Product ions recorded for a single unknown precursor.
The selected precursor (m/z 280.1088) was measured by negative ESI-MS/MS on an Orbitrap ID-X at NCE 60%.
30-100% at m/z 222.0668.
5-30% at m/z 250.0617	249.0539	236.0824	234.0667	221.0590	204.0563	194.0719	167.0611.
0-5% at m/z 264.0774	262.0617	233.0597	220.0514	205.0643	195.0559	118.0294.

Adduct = [M-H]-
Neutral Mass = 281.1164
Formula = C16H15N3O2
Smiles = COc1cc2ncnc(Nc3ccccc3)c2cc1OC
